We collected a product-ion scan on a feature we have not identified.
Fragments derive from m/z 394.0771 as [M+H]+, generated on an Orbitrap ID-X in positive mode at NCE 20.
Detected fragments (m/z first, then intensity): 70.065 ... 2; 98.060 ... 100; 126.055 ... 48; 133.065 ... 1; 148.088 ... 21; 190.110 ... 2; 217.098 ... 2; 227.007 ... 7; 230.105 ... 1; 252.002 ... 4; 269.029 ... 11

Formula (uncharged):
C17H20BrN3O3
Anyone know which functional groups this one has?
lactam; benzene ring; aryl bromide
Proposed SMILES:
CC(C)C(Oc1ccc(Br)cc1)c1noc(CN2CCCC2=O)n1
